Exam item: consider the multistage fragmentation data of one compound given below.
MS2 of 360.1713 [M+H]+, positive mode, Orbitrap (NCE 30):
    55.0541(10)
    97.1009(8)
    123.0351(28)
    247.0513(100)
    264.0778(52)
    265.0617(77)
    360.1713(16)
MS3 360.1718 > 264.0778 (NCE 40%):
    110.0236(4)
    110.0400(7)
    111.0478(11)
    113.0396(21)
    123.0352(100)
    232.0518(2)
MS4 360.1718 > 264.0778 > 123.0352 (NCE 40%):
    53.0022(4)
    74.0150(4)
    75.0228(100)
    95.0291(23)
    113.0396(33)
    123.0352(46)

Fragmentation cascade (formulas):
C19H23FN3O3+ -(C7H12)-> C12H11FN3O3+
1. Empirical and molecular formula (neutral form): C19H22FN3O3
2. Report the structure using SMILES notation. COc1cc(=O)n(-c2ccc(F)cc2)nc1C(=O)NC1CCCCCC1
